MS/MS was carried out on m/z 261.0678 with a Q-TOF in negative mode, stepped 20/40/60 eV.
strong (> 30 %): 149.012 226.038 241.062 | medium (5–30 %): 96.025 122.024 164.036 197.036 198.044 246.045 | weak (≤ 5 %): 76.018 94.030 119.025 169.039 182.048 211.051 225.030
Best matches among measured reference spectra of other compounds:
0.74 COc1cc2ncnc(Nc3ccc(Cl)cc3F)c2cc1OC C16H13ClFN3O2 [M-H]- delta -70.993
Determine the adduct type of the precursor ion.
[M-H]-
Which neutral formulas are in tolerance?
C10H16Cl2N4 (-0.5 ppm), C13H11FN2O3 (-1.1 ppm), C10H18ClF3S (-7.3 ppm), C9H7FN8O (+9.1 ppm); 31 CHNOPSFCl formulas within 10 ppm
Formula:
C13H11FN2O3
Neutral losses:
FH (hydrogen fluoride) to 241.062
Structural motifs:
amide; phenol; methoxy; benzene ring; pyridine; aryl fluoride
Proposed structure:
COc1ccc(O)c(NC(=O)c2ccncc2F)c1
